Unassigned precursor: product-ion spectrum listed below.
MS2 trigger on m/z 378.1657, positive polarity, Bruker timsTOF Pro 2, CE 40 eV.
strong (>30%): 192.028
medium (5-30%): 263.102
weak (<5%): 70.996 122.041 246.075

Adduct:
[M+H]+
State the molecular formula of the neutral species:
C19H24FN3O2S
Translate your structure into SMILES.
CC(C)C(NCc1csc(-c2ccccc2F)n1)C(=O)N1CCOCC1
